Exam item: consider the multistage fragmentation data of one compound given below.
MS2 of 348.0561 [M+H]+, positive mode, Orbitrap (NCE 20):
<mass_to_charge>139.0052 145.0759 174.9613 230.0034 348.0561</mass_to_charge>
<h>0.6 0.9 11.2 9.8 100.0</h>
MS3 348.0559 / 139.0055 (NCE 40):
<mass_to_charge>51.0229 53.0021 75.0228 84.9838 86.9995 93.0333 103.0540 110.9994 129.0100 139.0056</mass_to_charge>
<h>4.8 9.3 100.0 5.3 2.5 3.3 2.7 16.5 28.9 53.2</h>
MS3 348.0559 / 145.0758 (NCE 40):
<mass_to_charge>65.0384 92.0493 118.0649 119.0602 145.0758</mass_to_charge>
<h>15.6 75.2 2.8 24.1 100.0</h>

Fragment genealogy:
C16H15ClN3O2S+, minus C7H6ClNO2S gives C9H9N2+
1. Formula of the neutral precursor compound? C16H14ClN3O2S
2. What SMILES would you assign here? O=S(=O)(c1ccccc1Cl)N1CC(n2cnc3ccccc32)C1
